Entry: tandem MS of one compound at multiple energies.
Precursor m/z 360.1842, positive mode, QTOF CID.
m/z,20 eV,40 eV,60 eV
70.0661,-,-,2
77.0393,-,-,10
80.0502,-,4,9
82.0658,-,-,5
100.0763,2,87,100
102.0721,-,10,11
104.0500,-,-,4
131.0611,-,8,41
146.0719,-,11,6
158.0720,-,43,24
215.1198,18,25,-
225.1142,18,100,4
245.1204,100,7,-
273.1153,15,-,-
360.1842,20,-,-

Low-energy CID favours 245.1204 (C13H14FN4+), whereas high-energy CID favours 100.0763 (C5H10NO+).
Question: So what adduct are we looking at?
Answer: [M+H]+
Question: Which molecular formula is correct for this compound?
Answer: C18H22FN5O2
Question: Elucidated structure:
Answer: O=C(C1CC(F)CN1Cc1nncn1-c1ccccc1)N1CCOCC1
